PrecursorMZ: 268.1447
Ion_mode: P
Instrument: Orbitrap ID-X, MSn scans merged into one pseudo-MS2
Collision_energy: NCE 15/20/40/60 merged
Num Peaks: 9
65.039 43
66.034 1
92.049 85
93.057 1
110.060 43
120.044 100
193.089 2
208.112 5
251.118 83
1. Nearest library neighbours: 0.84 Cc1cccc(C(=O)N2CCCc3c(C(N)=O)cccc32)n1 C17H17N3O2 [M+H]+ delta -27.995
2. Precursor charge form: [M+H]+
3. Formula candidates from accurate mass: C8H19ClFN7 (-0.1 ppm), C16H17N3O (+1.0 ppm), C13H18FN3O2 (-3.3 ppm), C8H21N5O3S (+3.4 ppm)
4. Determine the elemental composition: C16H17N3O
5. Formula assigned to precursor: C16H18N3O+
6. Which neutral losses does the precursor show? H3N (ammonia) to 251.118
7. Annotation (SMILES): Cc1cncc(C(=O)NC2Cc3ccccc3C2N)c1
